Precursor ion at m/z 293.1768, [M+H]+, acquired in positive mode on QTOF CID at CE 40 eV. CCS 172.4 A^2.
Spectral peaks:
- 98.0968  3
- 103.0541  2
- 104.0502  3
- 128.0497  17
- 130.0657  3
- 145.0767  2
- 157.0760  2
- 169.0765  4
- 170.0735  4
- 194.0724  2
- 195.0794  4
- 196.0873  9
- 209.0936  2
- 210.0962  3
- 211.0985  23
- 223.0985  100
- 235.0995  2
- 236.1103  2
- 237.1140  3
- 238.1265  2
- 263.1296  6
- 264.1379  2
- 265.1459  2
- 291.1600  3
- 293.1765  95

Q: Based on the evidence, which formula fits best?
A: C18H20N4
Q: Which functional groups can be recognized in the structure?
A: aniline nitrogen, benzene ring, pyrrolidine, pyrazole, pyrimidine
Q: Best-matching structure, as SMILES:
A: CCC1CCN(c2cc(-c3ccccc3)nc3ccnn23)C1
